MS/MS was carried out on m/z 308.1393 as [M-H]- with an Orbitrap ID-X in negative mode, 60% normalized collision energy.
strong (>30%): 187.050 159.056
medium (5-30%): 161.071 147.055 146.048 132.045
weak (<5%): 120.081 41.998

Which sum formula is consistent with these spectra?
C18H19N3O2
Predicted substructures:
amide, nitrile, benzene ring, pyridine
Proposed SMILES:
Cc1ccc(NC(=O)Cn2c(C)cc(C)c(C#N)c2=O)cc1C
